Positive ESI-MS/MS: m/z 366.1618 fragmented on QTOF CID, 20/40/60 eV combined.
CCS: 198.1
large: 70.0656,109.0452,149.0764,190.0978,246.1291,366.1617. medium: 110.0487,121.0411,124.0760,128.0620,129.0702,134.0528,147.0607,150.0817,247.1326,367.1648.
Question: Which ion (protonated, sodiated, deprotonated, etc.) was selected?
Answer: [M+H]+
Question: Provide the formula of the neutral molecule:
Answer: C21H20FN3O2
Question: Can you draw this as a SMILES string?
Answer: N#Cc1ccc(OC2CCN(C(=O)C3CC(c4ccc(F)cc4)C3)C2)nc1
